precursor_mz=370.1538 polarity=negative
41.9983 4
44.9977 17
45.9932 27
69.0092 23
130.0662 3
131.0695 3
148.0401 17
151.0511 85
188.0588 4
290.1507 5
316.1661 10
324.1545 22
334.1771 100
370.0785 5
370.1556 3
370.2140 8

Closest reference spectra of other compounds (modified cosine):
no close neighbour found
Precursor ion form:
[M+Cl]-
Neutral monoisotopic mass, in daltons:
335.1845
Formula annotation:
C17H25N3O4
Formula, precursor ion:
C17H25ClN3O4-
Give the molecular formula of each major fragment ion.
334.1771 C17H24N3O4-, 316.1661 C17H22N3O3-, 151.0511 C7H7N2O2-, 148.0401 C8H6NO2-, 45.9932 NO2-
Which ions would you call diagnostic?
41.9983 = cyanate
Suggested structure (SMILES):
N1(C(C)C(=O)Nc2cccc([N+](=O)[O-])c2C)CCCC(C(C)O)C1
MS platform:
Orbitrap ID-X, MSn scans merged into one pseudo-MS2
CE:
merged NCE 15/20/40/60
